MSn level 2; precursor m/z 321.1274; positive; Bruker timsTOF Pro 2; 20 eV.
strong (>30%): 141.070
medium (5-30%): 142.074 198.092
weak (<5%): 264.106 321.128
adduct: [M+H]+
neutral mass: 320.1195
formula: C16H20N2O3S
smiles: CN(Cc1cccc2ccccc12)C(=O)NCCS(C)(=O)=O
